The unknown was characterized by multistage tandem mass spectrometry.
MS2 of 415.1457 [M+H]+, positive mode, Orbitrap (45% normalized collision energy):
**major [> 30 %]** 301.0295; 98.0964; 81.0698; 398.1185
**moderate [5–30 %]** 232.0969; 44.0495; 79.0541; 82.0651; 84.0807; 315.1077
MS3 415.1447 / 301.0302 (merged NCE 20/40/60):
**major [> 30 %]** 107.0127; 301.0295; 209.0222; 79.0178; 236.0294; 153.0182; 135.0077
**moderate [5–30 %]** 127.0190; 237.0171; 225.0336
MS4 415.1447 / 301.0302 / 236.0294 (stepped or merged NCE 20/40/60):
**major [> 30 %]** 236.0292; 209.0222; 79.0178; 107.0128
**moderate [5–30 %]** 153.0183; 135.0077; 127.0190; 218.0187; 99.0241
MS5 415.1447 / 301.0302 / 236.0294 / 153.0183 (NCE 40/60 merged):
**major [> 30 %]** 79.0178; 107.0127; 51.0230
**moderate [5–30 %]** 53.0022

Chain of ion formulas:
C17H21F6N2O3+, minus C6H14N2 gives C11H7F6O3+
Formula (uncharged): C17H20F6N2O3. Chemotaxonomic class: Benzenoids > Benzene and substituted derivatives > Benzoic acids and derivatives. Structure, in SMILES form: O=C(NCC1CCCCN1)c1cc(OCC(F)(F)F)ccc1OCC(F)(F)F. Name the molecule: flecainide.
